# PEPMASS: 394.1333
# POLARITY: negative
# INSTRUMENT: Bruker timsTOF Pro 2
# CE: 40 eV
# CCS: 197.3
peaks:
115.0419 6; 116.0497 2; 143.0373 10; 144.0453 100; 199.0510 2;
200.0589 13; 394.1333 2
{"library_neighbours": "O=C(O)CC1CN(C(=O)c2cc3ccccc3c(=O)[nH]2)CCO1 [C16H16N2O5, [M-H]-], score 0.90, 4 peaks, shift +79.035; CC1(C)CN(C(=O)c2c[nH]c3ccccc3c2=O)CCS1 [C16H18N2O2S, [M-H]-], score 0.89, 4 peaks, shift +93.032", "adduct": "[M-H]-", "candidate_formulas": "C22H22ClN3O2 (+1.3 ppm), C12H23ClFN9OS (-3.3 ppm), C12H19F6N5O3 (+3.5 ppm), C11H28Cl2FN7OS (-7.9 ppm); 126 CHNOPSFCl formulas within 10 ppm", "formula": "C22H22ClN3O2", "fragments": "144.0453 C9H6NO-, 115.0419 C8H5N-", "smiles": "O=C(NCC(c1ccccc1Cl)N1CCCC1)c1cc2ccccc2c(=O)[nH]1", "name": "N-[2-(2-chlorophenyl)-2-(pyrrolidin-1-yl)ethyl]-1-oxo-1,2-dihydroisoquinoline-3-carboxamide"}
